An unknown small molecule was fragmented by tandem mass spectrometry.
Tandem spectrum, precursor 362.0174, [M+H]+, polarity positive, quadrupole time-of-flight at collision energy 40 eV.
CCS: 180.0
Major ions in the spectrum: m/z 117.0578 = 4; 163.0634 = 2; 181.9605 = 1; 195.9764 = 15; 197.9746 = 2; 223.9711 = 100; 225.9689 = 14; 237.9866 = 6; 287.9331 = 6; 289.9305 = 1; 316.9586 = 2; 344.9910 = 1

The [M+H]+ assignment implies a neutral mass of 362.0174 - 1.0073 = 361.0101 Da.
Allowing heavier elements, C12H16BrN3O3S fits at +1.5 ppm (RDBE 6).
Sub-formulas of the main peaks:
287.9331 C9H7BrNO3S+, loss of C3H10N2
223.9711 C9H7BrNO+, loss of C3H10N2O2S
195.9764 C8H7BrN+, loss of C4H10N2O3S
117.0578 C8H7N+, loss of C4H10BrN2O3S
Give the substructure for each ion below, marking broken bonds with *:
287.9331 *S(=O)(=O)c1cc2c(cc1Br)CCC(=O)N2
223.9711 *c1cc2c(cc1Br)CCC(=O)N2
Formula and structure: C12H16BrN3O3S; NCCCNS(=O)(=O)c1cc2c(cc1Br)CCC(=O)N2
